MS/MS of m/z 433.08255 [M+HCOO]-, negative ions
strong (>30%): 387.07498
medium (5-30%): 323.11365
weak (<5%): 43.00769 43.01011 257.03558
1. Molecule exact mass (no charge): 388.0841
2. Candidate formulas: C11H15F3N4O8 (+0.4 ppm), C17H16N4O5S (+0.5 ppm), C17H13F5N2O3 (-0.7 ppm), C9H20F4N4O4S2 (-4.8 ppm); 98 CHNOPSFCl formulas within 5 ppm
3. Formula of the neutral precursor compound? C17H16N4O5S
4. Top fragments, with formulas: 387.07498 C17H15N4O5S-
5. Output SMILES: Cn1c(=O)c2c(nc(S(C)(=O)=O)n2C)n(CC#Cc2cccc(O)c2)c1=O
6. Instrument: Orbitrap ID-X
7. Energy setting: 15% (normalized)
